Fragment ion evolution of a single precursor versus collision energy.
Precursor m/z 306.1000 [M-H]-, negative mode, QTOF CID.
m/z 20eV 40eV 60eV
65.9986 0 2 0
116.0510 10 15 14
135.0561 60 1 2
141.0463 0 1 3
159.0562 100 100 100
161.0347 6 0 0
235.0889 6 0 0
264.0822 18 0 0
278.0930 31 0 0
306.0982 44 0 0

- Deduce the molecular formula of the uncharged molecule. C16H13N5O2
- Inferred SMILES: NC(=O)c1cccc(NC(=O)c2ccccc2-n2ccnn2)c1
